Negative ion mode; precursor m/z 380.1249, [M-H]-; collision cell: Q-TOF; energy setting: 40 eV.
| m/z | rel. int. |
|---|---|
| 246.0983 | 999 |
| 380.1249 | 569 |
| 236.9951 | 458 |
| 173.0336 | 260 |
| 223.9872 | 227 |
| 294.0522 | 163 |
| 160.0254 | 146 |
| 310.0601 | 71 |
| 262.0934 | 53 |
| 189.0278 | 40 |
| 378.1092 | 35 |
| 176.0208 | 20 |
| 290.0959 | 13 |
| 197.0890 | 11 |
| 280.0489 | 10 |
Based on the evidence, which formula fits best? C15H22F3N3O3S
Top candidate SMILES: CC(C)(CO)CNc1ncc(S(=O)(=O)N2CCCC2)cc1C(F)(F)F
